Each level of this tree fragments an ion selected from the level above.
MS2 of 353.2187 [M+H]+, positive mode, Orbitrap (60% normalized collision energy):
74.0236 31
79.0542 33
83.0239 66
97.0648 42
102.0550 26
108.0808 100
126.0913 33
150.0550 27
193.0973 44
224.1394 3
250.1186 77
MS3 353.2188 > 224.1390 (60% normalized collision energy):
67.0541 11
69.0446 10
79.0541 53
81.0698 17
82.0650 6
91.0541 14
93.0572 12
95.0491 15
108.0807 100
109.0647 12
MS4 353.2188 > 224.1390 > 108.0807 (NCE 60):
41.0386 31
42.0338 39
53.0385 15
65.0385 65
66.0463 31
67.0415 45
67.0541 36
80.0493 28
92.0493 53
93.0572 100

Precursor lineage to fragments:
C17H29N4O4+ -(C6H11NO2)-> C11H18N3O2+ -(C4H8N2O2)-> C7H10N+
{"formula": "C17H28N4O4", "smiles": "CCOCCCNC(=O)N1CC(c2nc(C)no2)C2(CCOCC2)C1", "name": "N-(3-ethoxypropyl)-4-(3-methyl-1,2,4-oxadiazol-5-yl)-8-oxa-2-azaspiro[4.5]decane-2-carboxamide"}
